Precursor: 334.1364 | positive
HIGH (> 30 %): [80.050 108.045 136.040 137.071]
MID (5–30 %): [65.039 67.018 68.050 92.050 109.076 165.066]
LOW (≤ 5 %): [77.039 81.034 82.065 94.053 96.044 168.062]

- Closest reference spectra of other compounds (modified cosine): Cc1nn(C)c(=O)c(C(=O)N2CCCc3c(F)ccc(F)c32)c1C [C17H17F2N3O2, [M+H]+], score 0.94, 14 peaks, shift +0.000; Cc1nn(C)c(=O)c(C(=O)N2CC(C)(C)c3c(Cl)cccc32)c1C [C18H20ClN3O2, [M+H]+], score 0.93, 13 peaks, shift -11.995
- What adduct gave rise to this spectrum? [M+H]+
- Identify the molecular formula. C17H17F2N3O2
- Note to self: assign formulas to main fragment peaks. 165.066 C8H9N2O2+; 137.071 C7H9N2O+; 136.040 C7H6NO2+; 108.045 C6H6NO+; 68.050 C4H6N+
- What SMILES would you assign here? Cc1nn(C)c(=O)c(C(=O)N2CCCc3cc(F)c(F)cc32)c1C
- MS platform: Bruker timsTOF Pro 2
- Energy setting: 60 eV
- Collision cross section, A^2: 168.1
